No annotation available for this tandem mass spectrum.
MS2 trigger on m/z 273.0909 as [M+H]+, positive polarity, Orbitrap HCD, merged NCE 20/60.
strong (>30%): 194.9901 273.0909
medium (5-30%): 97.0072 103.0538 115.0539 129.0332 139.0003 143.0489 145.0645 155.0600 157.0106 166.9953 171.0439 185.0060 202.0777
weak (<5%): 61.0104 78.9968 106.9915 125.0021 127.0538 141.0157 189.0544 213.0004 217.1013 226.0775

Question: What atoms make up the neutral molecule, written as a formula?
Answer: C19H12O2
Question: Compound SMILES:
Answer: O=c1cc(-c2ccccc2)oc2c1ccc1ccccc12
Question: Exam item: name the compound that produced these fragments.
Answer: alpha-Naphthoflavone
Question: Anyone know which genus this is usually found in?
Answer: Rhaponticum
